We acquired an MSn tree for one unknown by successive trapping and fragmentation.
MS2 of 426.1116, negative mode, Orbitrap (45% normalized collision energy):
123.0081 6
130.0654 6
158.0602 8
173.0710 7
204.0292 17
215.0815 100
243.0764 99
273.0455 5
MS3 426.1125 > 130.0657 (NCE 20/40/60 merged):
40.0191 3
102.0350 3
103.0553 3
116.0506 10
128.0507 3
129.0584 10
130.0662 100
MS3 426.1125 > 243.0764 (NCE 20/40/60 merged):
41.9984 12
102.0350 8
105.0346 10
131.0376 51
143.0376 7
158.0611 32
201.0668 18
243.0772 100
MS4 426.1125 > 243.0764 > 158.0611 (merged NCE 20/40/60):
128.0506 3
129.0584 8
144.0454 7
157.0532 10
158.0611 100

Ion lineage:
C21H20N3O5S- -(C8H9NO2S)-> C13H11N2O3- -(C3H3NO2)-> C10H8NO-
1. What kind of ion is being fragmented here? [M-H]-
2. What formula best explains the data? C21H21N3O5S
3. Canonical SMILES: COc1ccc(-c2c(C)noc2NC(C)=O)cc1S(=O)(=O)N1CCc2ccccc21
4. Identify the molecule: N-{4-[3-(2,3-DIHYDRO-1H-INDOLE-1-SULFONYL)-4-METHOXYPHENYL]-3-METHYL-1,2-OXAZOL-5-YL}ACETAMIDE
